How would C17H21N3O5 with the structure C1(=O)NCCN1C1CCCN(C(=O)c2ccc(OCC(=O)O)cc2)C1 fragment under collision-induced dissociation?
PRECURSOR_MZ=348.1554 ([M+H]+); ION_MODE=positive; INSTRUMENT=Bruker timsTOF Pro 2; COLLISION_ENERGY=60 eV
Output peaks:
m/z:
65.0389 77.0390 92.0264 93.0339 109.0287 121.0287 179.0344
I(rel):
3 3 2 19 4 100 20
